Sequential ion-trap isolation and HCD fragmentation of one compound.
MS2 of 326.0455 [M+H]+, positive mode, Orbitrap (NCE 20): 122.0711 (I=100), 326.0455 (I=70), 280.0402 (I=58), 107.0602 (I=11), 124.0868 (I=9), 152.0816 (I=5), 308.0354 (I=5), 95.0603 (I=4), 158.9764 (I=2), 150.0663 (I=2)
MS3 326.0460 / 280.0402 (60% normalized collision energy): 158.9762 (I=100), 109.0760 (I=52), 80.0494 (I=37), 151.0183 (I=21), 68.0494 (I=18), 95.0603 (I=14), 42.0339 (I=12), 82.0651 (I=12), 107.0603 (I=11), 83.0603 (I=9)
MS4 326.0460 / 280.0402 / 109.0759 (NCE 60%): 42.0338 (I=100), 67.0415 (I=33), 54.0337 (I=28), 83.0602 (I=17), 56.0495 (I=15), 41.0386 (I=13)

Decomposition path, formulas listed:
C14H14Cl2N3O2+, minus CH2O2 gives C13H12Cl2N3+, minus C7H3Cl2N gives C6H9N2+
Formula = C14H13Cl2N3O2
Smiles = O=C(C(O)c1cc(Cl)cc(Cl)c1)N1CCc2[nH]ncc2C1
